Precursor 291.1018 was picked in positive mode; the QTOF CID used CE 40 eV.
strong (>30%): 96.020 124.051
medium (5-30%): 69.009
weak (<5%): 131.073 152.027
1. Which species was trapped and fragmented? [M+H]+
2. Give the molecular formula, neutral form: C14H15ClN4O
3. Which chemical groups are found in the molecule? amide, benzene ring, aryl chloride
4. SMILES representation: CCn1ncc(C(=O)N2c3ccc(Cl)cc3CC2C)n1
5. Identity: 5-chloro-1-(2-ethyl-2H-1,2,3-triazole-4-carbonyl)-2-methyl-2,3-dihydro-1H-indole
